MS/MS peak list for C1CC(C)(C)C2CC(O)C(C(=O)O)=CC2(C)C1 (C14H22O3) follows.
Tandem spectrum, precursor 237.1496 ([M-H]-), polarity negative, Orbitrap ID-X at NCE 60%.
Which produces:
[41.003,172] <C2HO->
[57.034,56] <C3H5O->
[69.034,464] <C4H5O->
[71.050,47] <C4H7O->
[80.027,152] <C5H4O->
[93.034,115] <C6H5O->
[95.050,222] <C6H7O->
[106.042,51] <C7H6O->
[107.050,389] <C7H7O->
[109.066,134] <C7H9O->
[123.081,79] <C8H11O->
[135.081,70] <C9H11O->
[147.081,161] <C10H11O->
[161.097,70] <C11H13O->
[163.113,509] <C11H15O->
[175.112,86] <C12H15O->
[177.128,88] <C12H17O->
[191.143,999] <C13H19O->
[193.159,226] <C13H21O->
[237.148,51] <C14H21O3->
